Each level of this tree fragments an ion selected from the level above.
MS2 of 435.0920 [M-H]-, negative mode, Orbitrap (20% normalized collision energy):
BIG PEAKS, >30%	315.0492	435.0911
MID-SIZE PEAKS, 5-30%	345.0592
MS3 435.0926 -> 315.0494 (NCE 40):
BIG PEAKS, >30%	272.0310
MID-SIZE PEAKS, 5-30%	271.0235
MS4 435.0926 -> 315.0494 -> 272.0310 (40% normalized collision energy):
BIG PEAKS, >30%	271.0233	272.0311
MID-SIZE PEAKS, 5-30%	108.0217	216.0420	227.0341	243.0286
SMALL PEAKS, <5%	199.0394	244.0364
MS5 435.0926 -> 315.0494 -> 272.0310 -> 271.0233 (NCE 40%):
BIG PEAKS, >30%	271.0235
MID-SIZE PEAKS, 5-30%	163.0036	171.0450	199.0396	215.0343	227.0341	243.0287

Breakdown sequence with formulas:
C20H19O11- -(C4H8O4)-> C16H11O7- -(C2H3O)-> C14H8O6- -(H)-> C14H7O6-
formula: C20H20O11
smiles: COc1c(O)ccc2c(=O)c3c(O)c(C4OC(CO)C(O)C(O)C4O)c(O)cc3oc12
name: Irisxanthone
